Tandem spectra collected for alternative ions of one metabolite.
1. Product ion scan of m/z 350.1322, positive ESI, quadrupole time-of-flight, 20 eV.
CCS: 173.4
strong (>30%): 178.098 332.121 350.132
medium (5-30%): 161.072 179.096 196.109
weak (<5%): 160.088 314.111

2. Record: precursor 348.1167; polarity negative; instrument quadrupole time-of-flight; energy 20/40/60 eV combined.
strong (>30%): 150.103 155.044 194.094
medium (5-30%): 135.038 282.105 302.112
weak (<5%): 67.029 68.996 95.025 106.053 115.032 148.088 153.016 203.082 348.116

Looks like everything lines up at 349.1249 from 350.1322 as [M+H]+; 349.1240 from 348.1167 as [M-H]- neutral.
Formula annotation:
C17H17F2N3O3
Propose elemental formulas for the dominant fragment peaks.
from the [M-H]- precursor, 302.112 C16H14F2N3O-; 282.105 C16H13FN3O-; 203.082 C11H11N2O2-; 194.094 C9H12N3O2-; 150.103 C8H12N3-
Which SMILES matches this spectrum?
O=C(O)c1cn[nH]c1C1CCCCN1C(=O)Cc1cccc(F)c1F
